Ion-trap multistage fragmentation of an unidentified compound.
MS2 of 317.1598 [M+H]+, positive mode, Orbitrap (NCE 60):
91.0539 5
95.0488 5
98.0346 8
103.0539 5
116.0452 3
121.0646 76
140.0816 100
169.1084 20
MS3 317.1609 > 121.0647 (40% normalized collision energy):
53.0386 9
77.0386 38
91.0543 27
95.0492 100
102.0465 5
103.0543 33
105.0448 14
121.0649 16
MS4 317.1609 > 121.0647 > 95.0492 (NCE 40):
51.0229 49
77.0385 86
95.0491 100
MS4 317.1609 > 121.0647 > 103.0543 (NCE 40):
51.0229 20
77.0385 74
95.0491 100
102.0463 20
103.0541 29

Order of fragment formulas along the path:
C16H21N4O3+ -(C8H12N4O2)-> C8H9O+ -(C2H2)-> C6H7O+
C16H21N4O3+ -(C8H12N4O2)-> C8H9O+ -(H2O)-> C8H7+
FORMULA	C16H20N4O3
SMILES	c1(O)cc(CC(=O)N2CCCC(c3n[nH]c(=O)[nH]3)C2)ccc1C
